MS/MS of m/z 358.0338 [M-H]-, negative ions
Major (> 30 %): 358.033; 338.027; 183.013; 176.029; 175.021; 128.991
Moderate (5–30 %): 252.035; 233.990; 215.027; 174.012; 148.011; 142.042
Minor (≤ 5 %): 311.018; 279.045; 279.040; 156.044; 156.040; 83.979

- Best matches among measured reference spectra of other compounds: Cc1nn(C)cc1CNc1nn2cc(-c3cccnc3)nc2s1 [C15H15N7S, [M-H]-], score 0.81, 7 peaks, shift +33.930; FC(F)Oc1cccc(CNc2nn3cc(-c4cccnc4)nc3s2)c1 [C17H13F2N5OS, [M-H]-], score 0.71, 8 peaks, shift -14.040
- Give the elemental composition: C16H11ClFN5S
- Can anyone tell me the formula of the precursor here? C16H10ClFN5S-
- Annotate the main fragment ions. 338.027 C16H9ClN5S-, 215.027 C9H5N5S-, 128.991 C6H3ClF-
- What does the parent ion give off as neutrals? FH (hydrogen fluoride) to 338.027
- What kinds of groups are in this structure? benzene ring, pyridine, imidazole, aryl fluoride, aryl chloride
- Canonical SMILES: Fc1cccc(Cl)c1CNc1nn2cc(-c3cccnc3)nc2s1
- Instrument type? Bruker timsTOF Pro 2
- Energy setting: stepped 20/40/60 eV
- CCS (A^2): 184.8
